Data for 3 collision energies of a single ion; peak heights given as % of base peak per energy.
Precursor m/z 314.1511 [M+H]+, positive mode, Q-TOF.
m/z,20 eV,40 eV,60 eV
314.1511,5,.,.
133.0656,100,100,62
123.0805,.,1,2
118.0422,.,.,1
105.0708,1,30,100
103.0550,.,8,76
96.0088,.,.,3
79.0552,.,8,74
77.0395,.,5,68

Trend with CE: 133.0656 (C9H9O+) dominant early, 105.0708 (C8H9+) dominant late.
Q: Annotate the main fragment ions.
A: 133.0656 C9H9O+; 105.0708 C8H9+; 103.0550 C8H7+; 79.0552 C6H7+; 77.0395 C6H5+
Q: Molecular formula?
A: C17H19N3O3
Q: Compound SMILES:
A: CCc1ccc(C(=O)N2CCN(C(=O)c3ccon3)CC2)cc1
